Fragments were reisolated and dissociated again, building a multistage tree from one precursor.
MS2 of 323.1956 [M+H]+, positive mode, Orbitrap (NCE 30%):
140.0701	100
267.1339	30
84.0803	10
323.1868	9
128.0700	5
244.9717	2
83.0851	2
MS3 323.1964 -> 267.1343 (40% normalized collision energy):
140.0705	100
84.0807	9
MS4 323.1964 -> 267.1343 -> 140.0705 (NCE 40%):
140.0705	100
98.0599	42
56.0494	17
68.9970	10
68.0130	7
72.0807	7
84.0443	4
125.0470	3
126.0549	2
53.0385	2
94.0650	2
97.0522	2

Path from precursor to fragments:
C17H27N2O4+ -(C4H8)-> C13H19N2O4+ -(C6H9NO2)-> C7H10NO2+
{"formula": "C17H26N2O4", "smiles": "Cc1cc(OC2CCN(C(=O)OC(C)(C)C)CC2)cc(=O)n1C"}
